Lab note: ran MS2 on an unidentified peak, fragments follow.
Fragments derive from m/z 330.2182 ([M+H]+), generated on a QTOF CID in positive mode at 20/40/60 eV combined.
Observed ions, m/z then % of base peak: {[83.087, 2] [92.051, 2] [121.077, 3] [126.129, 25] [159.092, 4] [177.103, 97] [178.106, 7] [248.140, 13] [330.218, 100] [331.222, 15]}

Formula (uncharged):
C19H27N3O2
Elucidated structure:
CN(CC(=O)Nc1cccc(N2CCCC2=O)c1)C1CCCCC1
Molecule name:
2-[cyclohexyl(methyl)amino]-N-[3-(2-oxopyrrolidin-1-yl)phenyl]acetamide
